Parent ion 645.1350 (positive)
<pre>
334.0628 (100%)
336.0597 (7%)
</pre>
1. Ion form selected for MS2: [2M+Na]+
2. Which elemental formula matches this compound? C16H13N3O2S
3. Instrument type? Bruker timsTOF Pro 2
4. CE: 20 eV
5. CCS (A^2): 267.9
